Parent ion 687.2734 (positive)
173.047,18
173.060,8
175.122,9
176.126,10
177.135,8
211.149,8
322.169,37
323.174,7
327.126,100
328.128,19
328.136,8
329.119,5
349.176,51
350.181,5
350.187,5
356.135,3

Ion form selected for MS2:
[2M+Na]+
Exact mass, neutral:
332.1419
What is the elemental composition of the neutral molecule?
C15H20N6OS
Molecular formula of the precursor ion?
C30H40N12NaO2S2+
Structural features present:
amide; thiazole
Molecular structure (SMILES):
CC(C)=CC1C(C(=O)NCc2nc(-c3nn[nH]n3)cs2)C1(C)C
Instrument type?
Bruker timsTOF Pro 2
Which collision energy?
60 eV
CCS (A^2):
253.2
